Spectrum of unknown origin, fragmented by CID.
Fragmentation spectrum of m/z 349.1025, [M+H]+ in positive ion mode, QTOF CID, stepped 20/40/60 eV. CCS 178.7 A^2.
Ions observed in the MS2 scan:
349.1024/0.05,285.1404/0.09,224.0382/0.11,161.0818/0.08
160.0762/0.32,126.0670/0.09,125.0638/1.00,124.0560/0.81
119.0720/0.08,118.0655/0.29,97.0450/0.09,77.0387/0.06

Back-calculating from [M+H]+, 349.1025 - 1.0073 yields a neutral mass of 348.0952 Da.
Searched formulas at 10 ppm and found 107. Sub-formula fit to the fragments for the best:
C7H13ClF4N10 +0.8 ppm, 97%
C14H18F2N2O4S -0.9 ppm, 100%
C12H12F4N6O2 -1.6 ppm, 97%
C15H11F3N6O +1.7 ppm, 97%
C17H17FN2O3S +2.4 ppm, 100%
On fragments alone C17H17FN2O3S and C14H18F2N2O4S are a draw. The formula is C17H17FN2O3S (+2.4 ppm, RDBE 10).
Fragment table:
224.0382 C10H10NO3S+, loss of C7H8FN
160.0762 C10H10NO+, loss of C7H8FNO2S
124.0560 C7H7FN+, loss of C10H11NO3S
118.0655 C8H8N+, loss of C9H10FNO3S
97.0450 C6H6F+, loss of C11H12N2O3S
77.0387 C6H5+, loss of C11H13FN2O3S; phenyl
Bond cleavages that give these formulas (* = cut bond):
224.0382 *S(=O)(=O)c1ccc2c(c1)N(C(C)=O)CC2
160.0762 *c1ccc2c(c1)N(C(C)=O)CC2
124.0560 *Nc1ccc(F)cc1C
118.0655 *c1ccc2c(c1)N(*)CC2
Output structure CC(=O)N1CCc2ccc(S(=O)(=O)Nc3ccc(F)cc3C)cc21, formula C17H17FN2O3S.
